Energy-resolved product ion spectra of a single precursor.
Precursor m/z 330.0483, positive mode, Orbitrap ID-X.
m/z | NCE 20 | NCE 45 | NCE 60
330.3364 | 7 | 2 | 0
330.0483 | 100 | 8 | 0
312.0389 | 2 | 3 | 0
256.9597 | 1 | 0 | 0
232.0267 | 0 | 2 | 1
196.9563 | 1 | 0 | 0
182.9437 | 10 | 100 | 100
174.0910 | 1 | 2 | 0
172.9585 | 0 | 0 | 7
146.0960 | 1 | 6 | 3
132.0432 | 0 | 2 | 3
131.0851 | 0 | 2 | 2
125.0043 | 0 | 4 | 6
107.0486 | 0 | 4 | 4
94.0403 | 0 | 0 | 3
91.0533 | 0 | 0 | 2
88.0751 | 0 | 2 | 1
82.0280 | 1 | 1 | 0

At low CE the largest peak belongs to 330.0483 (C17H17BrNO+); by high CE, 182.9437 (C7H4BrO+) is largest.
Adduct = [M+H]+
Fragments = 182.9437 C7H4BrO+
Formula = C17H16BrNO
Smiles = O=C(Nc1cccc2c1CCCC2)c1ccc(Br)cc1
